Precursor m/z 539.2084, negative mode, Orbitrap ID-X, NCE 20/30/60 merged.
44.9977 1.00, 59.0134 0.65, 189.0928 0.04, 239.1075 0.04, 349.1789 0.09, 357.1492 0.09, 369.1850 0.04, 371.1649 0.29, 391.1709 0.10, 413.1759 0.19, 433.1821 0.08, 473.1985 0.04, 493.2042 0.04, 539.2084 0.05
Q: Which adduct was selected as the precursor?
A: [M+HCOO]-
Q: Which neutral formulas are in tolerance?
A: C32H30O5 (+1.8 ppm), C26H32F2O7 (-2.9 ppm), C18H41ClFN4O2PS2 (+4.2 ppm); 152 CHNOPSFCl formulas within 5 ppm
Q: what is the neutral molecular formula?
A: C26H32F2O7
Q: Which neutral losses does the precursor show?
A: CH2O2 (formic acid from the adduct) to 493.2042
Q: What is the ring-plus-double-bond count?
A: 10
Q: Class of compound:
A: Pregnane steroids
Q: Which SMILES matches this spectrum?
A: CC(=O)OCC(=O)C1(OC(C)=O)C(C)CC2C3CC(F)C4=CC(=O)C=CC4(C)C3(F)C(O)CC21C
Q: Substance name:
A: Diflorasone diacetate
